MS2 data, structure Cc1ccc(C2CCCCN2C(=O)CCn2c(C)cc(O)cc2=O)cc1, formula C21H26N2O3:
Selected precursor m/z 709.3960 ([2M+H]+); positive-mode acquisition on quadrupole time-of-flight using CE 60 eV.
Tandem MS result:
180.070 (25), 180.066 (100, C9H10NO3+), 176.144 (17, C12H18N+), 159.116 (19), 159.113 (10), 126.056 (63, C6H8NO2+)
Collision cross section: 267.1
